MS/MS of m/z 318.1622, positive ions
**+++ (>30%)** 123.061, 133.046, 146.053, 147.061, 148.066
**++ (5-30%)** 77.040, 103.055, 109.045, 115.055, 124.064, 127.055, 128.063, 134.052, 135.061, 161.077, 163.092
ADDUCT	[M+H]+
FORMULA	C17H20FN3O2
DIAGNOSTIC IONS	109.045 = fluorobenzyl
SMILES	COCc1nc(O)cc(N2CCCC2c2ccc(F)cc2C)n1
INSTRUMENT	Bruker timsTOF Pro 2
COLLISION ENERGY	60 eV
CCS	176.0
